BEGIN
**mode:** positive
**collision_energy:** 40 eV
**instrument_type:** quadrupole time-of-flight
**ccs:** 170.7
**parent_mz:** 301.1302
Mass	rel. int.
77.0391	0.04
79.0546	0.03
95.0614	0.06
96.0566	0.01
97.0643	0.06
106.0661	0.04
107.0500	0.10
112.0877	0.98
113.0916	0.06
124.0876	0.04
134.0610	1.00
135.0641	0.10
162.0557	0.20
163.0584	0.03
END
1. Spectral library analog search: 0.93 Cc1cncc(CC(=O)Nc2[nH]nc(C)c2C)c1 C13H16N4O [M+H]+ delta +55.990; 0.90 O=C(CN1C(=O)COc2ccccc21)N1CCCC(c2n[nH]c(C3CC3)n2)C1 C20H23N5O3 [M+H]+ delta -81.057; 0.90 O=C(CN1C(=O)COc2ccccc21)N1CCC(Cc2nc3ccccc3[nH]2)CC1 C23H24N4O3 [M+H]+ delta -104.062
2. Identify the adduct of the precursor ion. [M+H]+
3. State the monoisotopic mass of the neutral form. 300.1222
4. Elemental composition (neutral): C15H16N4O3
5. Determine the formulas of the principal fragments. 162.0557 C9H8NO2+, 134.0610 C8H8NO+, 124.0876 C6H10N3+, 112.0877 C5H10N3+, 107.0500 C7H7O+, 106.0661 C7H8N+, 95.0614 C5H7N2+, 77.0391 C6H5+
6. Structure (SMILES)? Cc1cc(NC(=O)CN2C(=O)COc3ccccc32)n(C)n1
